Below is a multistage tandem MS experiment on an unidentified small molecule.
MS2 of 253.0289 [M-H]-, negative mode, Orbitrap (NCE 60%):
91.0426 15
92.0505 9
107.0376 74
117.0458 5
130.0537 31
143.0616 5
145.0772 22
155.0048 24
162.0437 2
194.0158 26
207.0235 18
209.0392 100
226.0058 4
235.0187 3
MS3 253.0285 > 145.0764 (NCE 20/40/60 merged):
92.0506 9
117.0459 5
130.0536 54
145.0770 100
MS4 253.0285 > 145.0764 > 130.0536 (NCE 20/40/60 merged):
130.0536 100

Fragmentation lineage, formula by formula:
C10H9N2O4S- -(CO4S)-> C9H9N2- -(CH3)-> C8H6N2-
FORMULA	C10H10N2O4S
SMILES	O=C(O)CCC1=NS(=O)(=O)c2ccccc2N1
